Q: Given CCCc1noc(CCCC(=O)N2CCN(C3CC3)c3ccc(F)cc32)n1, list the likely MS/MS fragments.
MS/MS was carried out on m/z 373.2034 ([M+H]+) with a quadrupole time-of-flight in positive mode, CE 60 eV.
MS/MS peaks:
# over 30%
85.077 [C4H9N2+], 111.056 [C5H7N2O+], 149.051 [C8H6FN2+], 150.061 [C8H7FN2+], 151.067 [C8H8FN2+], 152.075 [C8H9FN2+], 163.068 [C9H8FN2+], 191.099 [C11H12FN2+]
Ion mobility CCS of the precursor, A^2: 192.7
